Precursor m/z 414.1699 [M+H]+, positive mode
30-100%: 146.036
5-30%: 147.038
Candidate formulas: C14H29ClF4N3O2P (+1.0 ppm), C21H24ClN5O2 (+1.9 ppm), C17H29ClFNO7 (+2.3 ppm), C18H27F4NO3S (-5.2 ppm); 125 CHNOPSFCl formulas within 10 ppm
Provide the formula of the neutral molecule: C21H24ClN5O2
Peak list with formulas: 146.036 C7H4N3O+
Total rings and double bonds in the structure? 12
Please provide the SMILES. CC1(C)CN(C(CNC(=O)c2cnn3cccnc23)c2ccc(Cl)cc2)CCO1
Instrument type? Bruker timsTOF Pro 2
Energy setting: 40 eV
CCS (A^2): 201.1
